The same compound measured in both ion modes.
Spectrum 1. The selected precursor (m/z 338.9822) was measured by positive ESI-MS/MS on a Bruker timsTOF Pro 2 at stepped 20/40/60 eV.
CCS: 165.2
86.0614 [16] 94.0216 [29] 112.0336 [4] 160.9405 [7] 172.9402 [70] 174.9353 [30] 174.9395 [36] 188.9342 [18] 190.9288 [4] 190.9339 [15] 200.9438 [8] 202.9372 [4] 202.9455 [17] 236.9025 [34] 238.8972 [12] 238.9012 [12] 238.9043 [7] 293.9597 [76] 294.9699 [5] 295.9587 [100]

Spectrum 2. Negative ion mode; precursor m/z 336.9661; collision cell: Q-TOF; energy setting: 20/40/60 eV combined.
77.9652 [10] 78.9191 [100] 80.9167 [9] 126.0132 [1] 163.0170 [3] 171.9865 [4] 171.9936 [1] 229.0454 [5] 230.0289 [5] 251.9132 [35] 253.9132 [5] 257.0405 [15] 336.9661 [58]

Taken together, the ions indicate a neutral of 337.9749 from 338.9822 as [M+H]+; 337.9734 from 336.9661 as [M-H]-.
formula: C10H12BrFN2O3S
fragments: from the [M+H]+ precursor, 293.9597 C9H10BrFNO2S+; 236.9025 C6H3BrFO2S+; 172.9402 C6H3BrF+; 94.0216 C6H3F+; 86.0614 C4H8NO+
smiles: N(C(C)(C)C(N)=O)S(=O)(=O)c1ccc(F)cc1Br
